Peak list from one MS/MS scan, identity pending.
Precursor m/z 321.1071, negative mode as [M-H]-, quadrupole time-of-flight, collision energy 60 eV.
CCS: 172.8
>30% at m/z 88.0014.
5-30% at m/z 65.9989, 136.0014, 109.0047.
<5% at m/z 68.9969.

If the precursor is [M-H]-, then M = 321.1071 + 1.0073 = 322.1144 Da.
Accurate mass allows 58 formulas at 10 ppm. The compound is C13H17F3N2O4 (+1.0 ppm, 5 rings plus double bonds).
Formulas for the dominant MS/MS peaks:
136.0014 C4HF3NO-, loss of C9H15NO3
109.0047 C4HN2O2-, loss of C9H15F3O2
68.9969 CF3-, loss of C12H16N2O4
65.9989 C3NO-, loss of C10H16F3NO3
Substructure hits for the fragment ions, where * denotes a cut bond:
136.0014 *c1ncoc1C(F)(F)F
109.0047 *NC(=O)c1ncoc1*
68.9969 *C(F)(F)F
65.9989 *c1ncoc1*
Best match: CC(C)CC(CNC(=O)c1ncoc1C(F)(F)F)CC(=O)O [C13H17F3N2O4]
